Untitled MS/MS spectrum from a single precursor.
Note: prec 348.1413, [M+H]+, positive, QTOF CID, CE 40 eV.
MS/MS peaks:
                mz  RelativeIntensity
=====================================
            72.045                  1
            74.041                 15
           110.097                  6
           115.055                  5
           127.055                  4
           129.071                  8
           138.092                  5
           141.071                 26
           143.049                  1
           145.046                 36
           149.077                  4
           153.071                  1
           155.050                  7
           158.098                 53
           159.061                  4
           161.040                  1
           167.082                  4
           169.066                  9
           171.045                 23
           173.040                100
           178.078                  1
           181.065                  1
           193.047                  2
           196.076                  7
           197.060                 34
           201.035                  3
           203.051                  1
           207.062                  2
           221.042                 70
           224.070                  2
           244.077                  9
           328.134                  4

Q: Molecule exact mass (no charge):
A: 347.1333
Q: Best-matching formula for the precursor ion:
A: C19H20F2NO3+
Q: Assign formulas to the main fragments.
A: 328.134 C19H19FNO3+, 244.077 C14H11FNO2+, 221.042 C12H7F2O2+, 196.076 C13H10NO+, 171.045 C11H7O2+, 138.092 C8H12NO+, 110.097 C7H12N+
Q: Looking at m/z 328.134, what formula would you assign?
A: C19H19FNO3+
Q: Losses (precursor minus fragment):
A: FH (hydrogen fluoride) to 328.134
Q: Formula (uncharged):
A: C19H19F2NO3
Q: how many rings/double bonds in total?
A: 10
Q: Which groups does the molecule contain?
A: amide, benzene ring, morpholine
Q: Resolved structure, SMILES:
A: O=C(c1cc2ccccc2cc1OC(F)F)N1CCOC2(CCC2)C1
